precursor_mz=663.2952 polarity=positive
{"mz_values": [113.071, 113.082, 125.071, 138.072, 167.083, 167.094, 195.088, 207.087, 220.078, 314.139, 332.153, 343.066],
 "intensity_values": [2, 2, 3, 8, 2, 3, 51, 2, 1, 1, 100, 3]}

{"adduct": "[2M+H]+", "formula": "C16H18FN5O2", "groups": "amide; lactam; benzene ring; aryl fluoride", "smiles": "Cc1cc(N2CC(C(=O)Nc3nnn(C)c3C)CC2=O)ccc1F", "instrument": "Bruker timsTOF Pro 2", "collision_energy": "20/40/60 eV combined", "ccs": "237.3"}
